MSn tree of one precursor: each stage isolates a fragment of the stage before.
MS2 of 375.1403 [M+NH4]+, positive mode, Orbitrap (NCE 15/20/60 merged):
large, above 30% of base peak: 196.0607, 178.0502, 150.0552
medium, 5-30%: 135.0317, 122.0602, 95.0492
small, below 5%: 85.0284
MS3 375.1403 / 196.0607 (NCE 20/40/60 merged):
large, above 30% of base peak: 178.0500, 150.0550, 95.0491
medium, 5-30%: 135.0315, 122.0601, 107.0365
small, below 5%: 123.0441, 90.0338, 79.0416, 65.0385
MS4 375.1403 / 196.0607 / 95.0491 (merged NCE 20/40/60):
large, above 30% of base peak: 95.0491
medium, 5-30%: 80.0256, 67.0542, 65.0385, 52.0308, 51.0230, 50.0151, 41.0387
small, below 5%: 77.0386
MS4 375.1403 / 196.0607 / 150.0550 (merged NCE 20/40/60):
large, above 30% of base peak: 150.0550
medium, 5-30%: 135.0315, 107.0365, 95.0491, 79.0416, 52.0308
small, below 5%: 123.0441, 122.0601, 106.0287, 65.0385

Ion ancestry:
C15H23N2O9+, minus C6H13NO5 gives C9H10NO4+, minus C3H3NO3 gives C6H7O+
C15H23N2O9+, minus C6H13NO5 gives C9H10NO4+, minus CH2O2 gives C8H8NO2+
Assigned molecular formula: C15H19NO9
Q: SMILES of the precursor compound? COc1ccc2c(c1)OC(OC1OC(CO)C(O)C(O)C1O)C(=O)N2
What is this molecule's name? (2S,3R,4S,5S,6R)-2-[[(2R)-3-hydroxy-7-methoxy-2H-1,4-benzoxazin-2-yl]oxy]-6-(hydroxymethyl)oxane-3,4,5-triol
Family-level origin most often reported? Poaceae
